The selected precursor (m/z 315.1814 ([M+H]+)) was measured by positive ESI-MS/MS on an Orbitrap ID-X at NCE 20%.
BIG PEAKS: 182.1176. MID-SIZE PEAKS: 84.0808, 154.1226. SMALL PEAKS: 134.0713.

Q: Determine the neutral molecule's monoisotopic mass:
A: 314.1743
Q: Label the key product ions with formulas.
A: 182.1176 C10H16NO2+, 154.1226 C9H16NO+, 84.0808 C5H10N+
Q: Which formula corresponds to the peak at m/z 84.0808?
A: C5H10N+
Q: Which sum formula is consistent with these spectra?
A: C17H22N4O2
Q: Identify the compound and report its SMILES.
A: CCCC(=O)N1CCCCC1C(=O)Nc1nc2ccccc2[nH]1
